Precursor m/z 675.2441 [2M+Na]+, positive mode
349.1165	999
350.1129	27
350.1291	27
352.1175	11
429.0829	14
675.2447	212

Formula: C18H18N2O4
Instrument: Bruker timsTOF Pro 2
Collision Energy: 20 eV
Ccs: 238.2
